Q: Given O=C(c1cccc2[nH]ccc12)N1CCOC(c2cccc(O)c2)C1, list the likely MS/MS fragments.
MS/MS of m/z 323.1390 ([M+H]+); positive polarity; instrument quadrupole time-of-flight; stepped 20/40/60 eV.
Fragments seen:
strong (>30%): 116.050 144.045
medium (5-30%): 89.039 323.140
weak (<5%): 206.083 236.108 250.087 305.129
